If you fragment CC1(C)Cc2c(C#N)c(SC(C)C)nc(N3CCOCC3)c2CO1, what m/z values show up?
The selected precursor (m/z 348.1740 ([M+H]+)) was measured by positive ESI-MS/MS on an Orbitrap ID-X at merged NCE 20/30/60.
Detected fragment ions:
30-100%: 248.0851 306.1272 348.1733 | 5-30%: 148.0756 163.0322 204.0589 231.0587 233.0616 | 0-5%: 161.0169 189.1021 192.0587 304.1079
